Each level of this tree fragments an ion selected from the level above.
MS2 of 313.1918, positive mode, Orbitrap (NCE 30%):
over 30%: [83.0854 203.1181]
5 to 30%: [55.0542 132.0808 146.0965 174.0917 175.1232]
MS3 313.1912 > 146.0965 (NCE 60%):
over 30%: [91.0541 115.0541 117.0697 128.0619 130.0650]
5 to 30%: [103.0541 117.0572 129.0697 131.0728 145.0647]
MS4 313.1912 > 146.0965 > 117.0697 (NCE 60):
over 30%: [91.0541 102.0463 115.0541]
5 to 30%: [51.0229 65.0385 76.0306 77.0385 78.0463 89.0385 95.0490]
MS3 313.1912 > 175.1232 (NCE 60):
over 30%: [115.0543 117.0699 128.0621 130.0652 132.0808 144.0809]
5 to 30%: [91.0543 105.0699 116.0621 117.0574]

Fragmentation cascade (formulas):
C19H25N2O2+ -(C9H13NO2)-> C10H12N+ -(CH3N)-> C9H9+
C19H25N2O2+ -(C8H10O2)-> C11H15N2+
1. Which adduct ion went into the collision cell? [M+H]+
2. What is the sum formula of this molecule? C19H24N2O2
3. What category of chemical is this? Organoheterocyclic compounds / Tetrahydroisoquinolines
4. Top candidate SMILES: O=C(C1CCCCC1)N1CC(=O)N2CCc3ccccc3C2C1
5. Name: Praziquantel
